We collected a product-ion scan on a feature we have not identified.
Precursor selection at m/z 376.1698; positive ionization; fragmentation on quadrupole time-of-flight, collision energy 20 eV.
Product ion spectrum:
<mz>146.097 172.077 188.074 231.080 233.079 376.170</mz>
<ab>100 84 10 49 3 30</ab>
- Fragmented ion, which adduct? [M+H]+
- Composition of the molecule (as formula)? C19H25N3O3S
- SMILES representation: C1(S(=O)(=O)N2CCCC(NC(=O)c3cc4c(C)c(C)ccc4[nH]3)C2)CC1
- State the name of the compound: N-[(3R)-1-(cyclopropanesulfonyl)piperidin-3-yl]-4,5-dimethyl-1H-indole-2-carboxamide
